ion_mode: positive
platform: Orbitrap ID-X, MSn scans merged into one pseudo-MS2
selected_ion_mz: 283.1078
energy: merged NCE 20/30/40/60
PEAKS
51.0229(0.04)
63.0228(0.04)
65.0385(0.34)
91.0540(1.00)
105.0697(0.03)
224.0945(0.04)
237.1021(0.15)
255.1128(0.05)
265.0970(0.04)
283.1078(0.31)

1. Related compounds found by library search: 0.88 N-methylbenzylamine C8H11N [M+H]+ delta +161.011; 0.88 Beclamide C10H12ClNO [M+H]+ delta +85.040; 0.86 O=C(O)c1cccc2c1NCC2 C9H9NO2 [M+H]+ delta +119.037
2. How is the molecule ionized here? [M+H]+
3. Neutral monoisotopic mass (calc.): 282.1004
4. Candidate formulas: C16H14N2O3 (+0.3 ppm), C8H15F5N2O3 (+0.9 ppm), C9H20ClN4O2P (-2.5 ppm), C12H18F3O2P (+3.1 ppm); 17 CHNOPSFCl formulas within 5 ppm
5. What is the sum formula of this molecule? C16H14N2O3
6. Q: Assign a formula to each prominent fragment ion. 265.0970 C16H13N2O2+, 255.1128 C15H15N2O2+, 237.1021 C15H13N2O+, 224.0945 C14H12N2O+, 91.0540 C7H7+
7. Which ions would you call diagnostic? 91.0540 = benzyl/tropylium
8. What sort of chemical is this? Indazoles
9. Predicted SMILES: O=C(O)COc1nn(Cc2ccccc2)c2ccccc12
10. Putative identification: bendazac
